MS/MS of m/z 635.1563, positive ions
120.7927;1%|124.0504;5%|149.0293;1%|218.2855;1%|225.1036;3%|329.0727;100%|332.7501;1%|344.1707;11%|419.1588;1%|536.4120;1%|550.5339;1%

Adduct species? [2M+Na]+
Molecule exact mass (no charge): 306.0838
Assigned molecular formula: C15H15FN2O2S
Title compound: 6-fluoro-8-methyl-3-(thiomorpholine-4-carbonyl)-1,4-dihydroquinolin-4-one
Proposed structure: Cc1cc(F)cc2c(=O)c(C(=O)N3CCSCC3)c[nH]c12
Instrument: Bruker timsTOF Pro 2
Collision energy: 60 eV
CCS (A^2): 249.7
